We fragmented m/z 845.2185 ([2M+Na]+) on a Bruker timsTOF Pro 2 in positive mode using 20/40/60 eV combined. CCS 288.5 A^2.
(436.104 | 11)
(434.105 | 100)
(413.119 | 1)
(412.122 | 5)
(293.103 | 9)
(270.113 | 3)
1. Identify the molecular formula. C22H21NO5S
2. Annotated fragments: 270.113 C16H16NO3+
3. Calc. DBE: 13
4. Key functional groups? amide; sulfone; methoxy; benzene ring; furan
5. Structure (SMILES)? COc1ccc2c(c1)CCCN2C(=O)c1ccc(CS(=O)(=O)c2ccccc2)o1
